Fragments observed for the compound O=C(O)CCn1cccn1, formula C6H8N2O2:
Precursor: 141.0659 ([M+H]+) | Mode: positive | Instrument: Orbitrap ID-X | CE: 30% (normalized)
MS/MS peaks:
[55.0177,100] "C3H3O+"
[69.0445,38] "C3H5N2+"
[73.0282,13] "C3H5O2+"
[86.0036,3]
[123.0551,13] "C6H7N2O+"
